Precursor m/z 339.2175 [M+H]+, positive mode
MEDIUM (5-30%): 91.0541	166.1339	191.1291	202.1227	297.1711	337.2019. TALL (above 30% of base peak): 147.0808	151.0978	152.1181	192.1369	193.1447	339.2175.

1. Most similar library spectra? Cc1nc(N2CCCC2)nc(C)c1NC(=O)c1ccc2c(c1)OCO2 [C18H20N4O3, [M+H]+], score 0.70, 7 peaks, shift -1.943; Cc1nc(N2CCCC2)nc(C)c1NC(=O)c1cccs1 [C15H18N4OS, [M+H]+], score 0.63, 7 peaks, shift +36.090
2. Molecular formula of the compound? C20H26N4O
3. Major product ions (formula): 152.1181 C8H14N3+; 151.0978 C7H11N4+; 147.0808 C10H11O+
4. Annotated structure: Cc1nc(N2CCCC2)nc(C)c1NC(=O)CCCc1ccccc1
5. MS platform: Orbitrap ID-X
6. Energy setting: NCE 60
